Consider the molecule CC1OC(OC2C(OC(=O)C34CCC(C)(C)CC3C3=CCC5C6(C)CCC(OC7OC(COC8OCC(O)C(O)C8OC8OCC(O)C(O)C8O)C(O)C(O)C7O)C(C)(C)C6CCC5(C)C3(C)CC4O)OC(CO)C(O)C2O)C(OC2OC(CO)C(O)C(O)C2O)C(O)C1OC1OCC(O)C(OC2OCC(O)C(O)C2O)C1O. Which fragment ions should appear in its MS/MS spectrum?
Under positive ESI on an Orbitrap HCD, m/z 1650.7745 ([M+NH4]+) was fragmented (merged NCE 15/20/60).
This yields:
>30%	309.1181 [C12H21O9+]; 279.1074 [C11H19O8+]; 273.0976 [C12H17O7+]
